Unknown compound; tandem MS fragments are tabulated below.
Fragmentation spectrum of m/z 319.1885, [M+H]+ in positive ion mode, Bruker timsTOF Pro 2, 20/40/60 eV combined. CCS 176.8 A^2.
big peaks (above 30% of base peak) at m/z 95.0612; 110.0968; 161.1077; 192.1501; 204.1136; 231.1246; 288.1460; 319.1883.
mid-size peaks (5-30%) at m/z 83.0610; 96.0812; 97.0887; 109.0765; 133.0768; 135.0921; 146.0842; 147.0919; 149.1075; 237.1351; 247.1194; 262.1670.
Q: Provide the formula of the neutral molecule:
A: C15H22N6O2
Q: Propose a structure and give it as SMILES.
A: Cc1nonc1C(=O)NCC1CCCN(C)C1c1ccnn1C
